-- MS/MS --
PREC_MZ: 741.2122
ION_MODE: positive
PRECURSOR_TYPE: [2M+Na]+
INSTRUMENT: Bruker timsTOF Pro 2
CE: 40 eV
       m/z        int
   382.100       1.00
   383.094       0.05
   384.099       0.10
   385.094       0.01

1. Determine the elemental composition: C18H18FN3O2S
2. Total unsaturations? 11
